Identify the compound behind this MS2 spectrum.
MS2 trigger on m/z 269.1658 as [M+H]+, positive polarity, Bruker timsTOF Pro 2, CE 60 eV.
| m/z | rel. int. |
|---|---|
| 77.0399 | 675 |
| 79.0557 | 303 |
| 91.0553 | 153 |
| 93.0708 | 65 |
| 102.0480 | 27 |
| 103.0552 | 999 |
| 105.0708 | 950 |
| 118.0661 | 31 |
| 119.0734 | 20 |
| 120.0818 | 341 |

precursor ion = C17H21N2O+
diagnostic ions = 120.0818 = phenylalanine immonium; 91.0553 = benzyl/tropylium; 77.0399 = phenyl
formula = C17H20N2O
rdbe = 9
groups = amide; primary amine; benzene ring
smiles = Cc1ccc(CNC(=O)C(N)Cc2ccccc2)cc1
